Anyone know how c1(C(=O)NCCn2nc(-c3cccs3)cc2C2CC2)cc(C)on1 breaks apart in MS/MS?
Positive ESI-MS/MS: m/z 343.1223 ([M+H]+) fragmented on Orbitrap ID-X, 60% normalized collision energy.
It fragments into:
43.0177[3] C2H3O+; 45.0333[21]; 68.0492[10] C4H6N+; 70.0284[14] C3H4NO+; 109.0393[73] C5H5N2O+; 110.0233[6] C5H4NO2+; 128.0339[100]; 150.0244[3] C7H6N2S+; 153.0656[83] C7H9N2O2+; 163.0322[5] C8H7N2S+; 191.0637[15] C10H11N2S+
